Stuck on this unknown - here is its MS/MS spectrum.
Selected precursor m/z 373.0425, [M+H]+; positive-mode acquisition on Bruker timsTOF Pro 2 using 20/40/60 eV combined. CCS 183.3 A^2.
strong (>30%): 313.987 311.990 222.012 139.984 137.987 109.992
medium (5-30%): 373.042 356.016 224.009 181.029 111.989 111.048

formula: C15H14ClFN2O4S
name: 4-chloro-3-[(4-fluorophenyl)sulfamoyl]-N-(2-hydroxyethyl)benzamide
smiles: O=C(NCCO)c1ccc(Cl)c(S(=O)(=O)Nc2ccc(F)cc2)c1
